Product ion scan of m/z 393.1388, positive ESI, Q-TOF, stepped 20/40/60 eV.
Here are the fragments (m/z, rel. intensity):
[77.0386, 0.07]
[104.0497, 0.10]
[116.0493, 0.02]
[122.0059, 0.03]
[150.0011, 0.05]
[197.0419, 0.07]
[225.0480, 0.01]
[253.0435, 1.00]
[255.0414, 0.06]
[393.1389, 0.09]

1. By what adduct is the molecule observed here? [M+H]+
2. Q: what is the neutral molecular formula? C21H20N4O2S
3. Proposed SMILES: O=C1NCC2C1CCCN2C(=O)c1cn(-c2ccccc2)nc1-c1cccs1
